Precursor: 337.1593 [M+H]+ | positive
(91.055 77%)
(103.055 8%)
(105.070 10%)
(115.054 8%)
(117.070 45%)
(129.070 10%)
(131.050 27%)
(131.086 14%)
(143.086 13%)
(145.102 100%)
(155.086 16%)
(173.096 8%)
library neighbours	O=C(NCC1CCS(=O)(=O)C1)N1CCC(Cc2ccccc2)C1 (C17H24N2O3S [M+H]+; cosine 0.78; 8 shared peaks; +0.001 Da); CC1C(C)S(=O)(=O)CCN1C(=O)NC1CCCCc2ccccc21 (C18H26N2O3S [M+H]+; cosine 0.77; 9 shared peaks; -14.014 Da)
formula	C17H24N2O3S
fragments	145.102 C11H13+; 117.070 C9H9+; 91.055 C7H7+
groups	amide, sulfonamide, benzene ring, pyrrolidine
smiles	CS(=O)(=O)NC1CCN(C(=O)C2(CCc3ccccc3)CC2)C1
instrument	Bruker timsTOF Pro 2
collision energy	40 eV
ccs	173.4
